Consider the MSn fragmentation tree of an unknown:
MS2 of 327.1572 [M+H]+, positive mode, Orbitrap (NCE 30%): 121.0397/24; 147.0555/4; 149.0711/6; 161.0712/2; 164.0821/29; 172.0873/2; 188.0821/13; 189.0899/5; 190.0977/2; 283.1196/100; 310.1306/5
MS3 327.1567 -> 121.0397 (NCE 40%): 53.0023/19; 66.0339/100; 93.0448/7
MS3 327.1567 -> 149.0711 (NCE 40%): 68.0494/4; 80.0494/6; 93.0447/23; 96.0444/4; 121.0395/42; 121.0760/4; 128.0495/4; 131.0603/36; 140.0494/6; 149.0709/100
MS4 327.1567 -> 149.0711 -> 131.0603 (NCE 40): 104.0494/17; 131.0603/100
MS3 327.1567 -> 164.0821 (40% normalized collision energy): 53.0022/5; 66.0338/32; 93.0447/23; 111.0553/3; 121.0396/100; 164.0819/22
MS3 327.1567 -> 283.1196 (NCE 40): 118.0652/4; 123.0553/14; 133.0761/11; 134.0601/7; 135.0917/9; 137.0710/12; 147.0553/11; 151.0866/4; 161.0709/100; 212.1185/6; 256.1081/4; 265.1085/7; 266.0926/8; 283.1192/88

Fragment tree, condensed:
C16H19N6O2+ -(C10H14N4O)-> C6H5N2O+
C16H19N6O2+ -(C8H10N4O)-> C8H9N2O+ -(H2O)-> C8H7N2+
C16H19N6O2+ -(C8H9N3O)-> C8H10N3O+
C16H19N6O2+ -(CH4N2)-> C15H15N4O2+
Anyone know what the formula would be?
C16H18N6O2
Structure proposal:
Cc1ncncc1C(=O)N1CCN(c2ncccc2C(N)=O)CC1
